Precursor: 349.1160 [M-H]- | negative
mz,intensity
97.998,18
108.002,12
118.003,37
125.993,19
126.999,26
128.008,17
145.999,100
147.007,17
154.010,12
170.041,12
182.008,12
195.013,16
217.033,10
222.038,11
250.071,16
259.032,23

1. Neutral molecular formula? C18H17F3N2O2
2. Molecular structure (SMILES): c1(F)c(F)cc(C(=O)N2CCCCCC2c2ccncc2)c(F)c1O
3. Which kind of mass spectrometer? Bruker timsTOF Pro 2
4. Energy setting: 60 eV
5. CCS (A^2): 178.7
